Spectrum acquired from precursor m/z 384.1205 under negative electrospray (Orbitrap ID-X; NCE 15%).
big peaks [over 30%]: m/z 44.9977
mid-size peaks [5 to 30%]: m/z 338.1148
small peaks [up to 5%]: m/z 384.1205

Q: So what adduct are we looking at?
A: [M+HCOO]-
Q: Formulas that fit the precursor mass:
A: C12H22ClF4NO3 (-0.4 ppm), C16H19F2N3OS (+1.8 ppm), C11H14F5N7 (-2.3 ppm), C13H18ClN7O2 (+3.7 ppm), C17H22ClNO4 (-4.2 ppm); 29 CHNOPSFCl formulas within 5 ppm
Q: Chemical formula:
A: C16H19F2N3OS
Q: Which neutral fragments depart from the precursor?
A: CH2O2 (formic acid from the adduct) to 338.1148
Q: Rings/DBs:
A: 8
Q: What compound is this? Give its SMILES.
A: CC(C)(C)NC(=O)C1CCN(c2nc3c(F)cc(F)cc3s2)C1
Q: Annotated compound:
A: N-tert-butyl-1-(4,6-difluoro-1,3-benzothiazol-2-yl)pyrrolidine-3-carboxamide
